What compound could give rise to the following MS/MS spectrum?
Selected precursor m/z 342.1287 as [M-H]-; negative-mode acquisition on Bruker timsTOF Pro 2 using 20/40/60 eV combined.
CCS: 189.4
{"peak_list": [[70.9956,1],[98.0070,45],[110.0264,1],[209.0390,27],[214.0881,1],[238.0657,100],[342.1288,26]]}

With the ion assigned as [M-H]-, the free molecule has mass 342.1287 + 1.0073 = 343.1360.
60 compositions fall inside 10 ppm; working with C18H21N3O2S (+1.5 ppm; RDBE 10).
Peak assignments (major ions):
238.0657 C10H12N3O2S-, loss of C8H8
209.0390 C9H9N2O2S-, loss of C9H11N
98.0070 C4H4NS-, loss of C14H16N2O2
The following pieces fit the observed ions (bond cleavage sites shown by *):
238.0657 *N1CC(C(=O)NCc2nc(C)cs2)CC1=O
209.0390 *C(=O)CC(*)C(=O)NCc1nc(C)cs1
98.0070 *c1nc(C)cs1
Best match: N-[(4-methyl-1,3-thiazol-2-yl)methyl]-5-oxo-1-(2-phenylethyl)pyrrolidine-3-carboxamide (C18H21N3O2S), SMILES Cc1csc(CNC(=O)C2CC(=O)N(CCc3ccccc3)C2)n1
